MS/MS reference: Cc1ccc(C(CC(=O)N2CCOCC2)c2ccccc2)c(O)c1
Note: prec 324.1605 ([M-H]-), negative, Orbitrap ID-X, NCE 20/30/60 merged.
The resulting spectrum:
41.003 | 3 (C2HO-) / 59.013 | 21 / 107.050 | 11 (C7H7O-) / 128.071 | 4 (C6H10NO2-) / 131.049 | 10 (C9H7O-) / 159.044 | 8 (C10H7O2-) / 207.081 | 2 (C15H11O-) / 209.096 | 52 (C15H13O-) / 235.076 | 9 (C16H11O2-) / 237.091 | 100 (C16H13O2-) / 324.159 | 74 (C20H22NO3-)
